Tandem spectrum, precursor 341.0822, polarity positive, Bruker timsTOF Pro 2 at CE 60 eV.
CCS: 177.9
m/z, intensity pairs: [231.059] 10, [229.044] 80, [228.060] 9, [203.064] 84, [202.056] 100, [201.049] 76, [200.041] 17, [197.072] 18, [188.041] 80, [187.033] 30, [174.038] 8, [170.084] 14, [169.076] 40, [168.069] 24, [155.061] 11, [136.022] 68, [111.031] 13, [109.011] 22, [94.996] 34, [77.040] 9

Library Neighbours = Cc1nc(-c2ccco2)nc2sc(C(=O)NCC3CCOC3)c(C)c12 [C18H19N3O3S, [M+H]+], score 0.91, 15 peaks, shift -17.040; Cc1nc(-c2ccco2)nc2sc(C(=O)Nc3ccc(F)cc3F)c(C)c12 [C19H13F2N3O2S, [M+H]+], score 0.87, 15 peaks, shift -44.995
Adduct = [M+H]+
Candidate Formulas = C17H15F3O2S (+1.3 ppm), C15H12N6O2S (+2.0 ppm), C10H13ClN10S (+4.5 ppm), C17H21ClOS2 (+7.9 ppm); 116 CHNOPSFCl formulas within 10 ppm
Formula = C15H12N6O2S
Fragments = 229.044 C12H9N2OS+, 203.064 C11H11N2S+, 202.056 C11H10N2S+, 201.049 C11H9N2S+, 188.041 C10H8N2S+
Smiles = Cc1nc(-c2ccco2)nc2sc(C(=O)Nc3nnc[nH]3)c(C)c12
